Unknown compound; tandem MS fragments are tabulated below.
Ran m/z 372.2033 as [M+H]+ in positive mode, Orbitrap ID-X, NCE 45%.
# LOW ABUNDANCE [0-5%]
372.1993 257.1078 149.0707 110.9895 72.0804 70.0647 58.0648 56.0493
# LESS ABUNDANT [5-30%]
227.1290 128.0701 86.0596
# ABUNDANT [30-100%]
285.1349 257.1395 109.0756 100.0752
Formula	C19H25N5O3
Smiles	C(=O)(Cn1c(-n2nc(C)cc2C)nc2c(c1=O)CCCC2)N1CCOCC1
